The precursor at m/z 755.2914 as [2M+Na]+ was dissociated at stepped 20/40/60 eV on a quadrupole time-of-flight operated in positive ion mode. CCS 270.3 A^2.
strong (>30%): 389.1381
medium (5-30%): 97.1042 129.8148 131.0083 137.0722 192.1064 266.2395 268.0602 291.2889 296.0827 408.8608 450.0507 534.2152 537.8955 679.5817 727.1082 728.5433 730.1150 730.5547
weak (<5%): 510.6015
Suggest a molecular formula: C20H22N4OS. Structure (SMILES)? CCC1c2ccsc2CCN1C(=O)Nc1cn(-c2ccccc2)nc1C.
